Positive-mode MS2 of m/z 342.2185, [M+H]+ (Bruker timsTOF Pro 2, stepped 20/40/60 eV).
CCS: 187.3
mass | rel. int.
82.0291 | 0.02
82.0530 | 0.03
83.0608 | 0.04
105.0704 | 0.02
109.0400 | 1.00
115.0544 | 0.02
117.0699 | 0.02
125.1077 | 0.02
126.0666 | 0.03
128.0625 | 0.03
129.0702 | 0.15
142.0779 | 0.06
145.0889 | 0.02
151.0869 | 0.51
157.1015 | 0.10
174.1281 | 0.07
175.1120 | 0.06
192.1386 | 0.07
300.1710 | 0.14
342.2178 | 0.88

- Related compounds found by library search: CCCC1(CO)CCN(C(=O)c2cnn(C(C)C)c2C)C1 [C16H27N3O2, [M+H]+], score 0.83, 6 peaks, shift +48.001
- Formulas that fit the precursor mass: C18H32NO3P (-2.2 ppm), C20H27N3O2 (+2.6 ppm), C13H24FN9O (+7.1 ppm), C10H31N9S2 (-9.3 ppm); 29 CHNOPSFCl formulas within 10 ppm
- Composition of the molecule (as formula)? C20H27N3O2
- Formula, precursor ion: C20H28N3O2+
- Detected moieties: amide; benzene ring; pyrazole
- Assigned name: N-[(1-ethyl-3,4-dihydro-1H-2-benzopyran-1-yl)methyl]-3-methyl-1-(propan-2-yl)-1H-pyrazole-4-carboxamide
- What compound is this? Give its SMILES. CCC1(CNC(=O)c2cn(C(C)C)nc2C)OCCc2ccccc21
